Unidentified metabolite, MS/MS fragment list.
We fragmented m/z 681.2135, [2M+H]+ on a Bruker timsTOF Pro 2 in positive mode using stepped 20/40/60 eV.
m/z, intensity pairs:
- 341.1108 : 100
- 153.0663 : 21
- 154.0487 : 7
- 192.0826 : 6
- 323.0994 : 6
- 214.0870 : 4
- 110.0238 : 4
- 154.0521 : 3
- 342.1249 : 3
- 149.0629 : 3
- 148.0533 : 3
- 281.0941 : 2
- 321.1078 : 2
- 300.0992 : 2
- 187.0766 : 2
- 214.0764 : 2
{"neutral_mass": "340.1035", "formula": "C16H15F3N2O3", "groups": "amide, benzene ring, morpholine, trifluoromethyl", "smiles": "Cc1cc(C(=O)N2CCOC(c3ccccc3C(F)(F)F)C2)no1"}
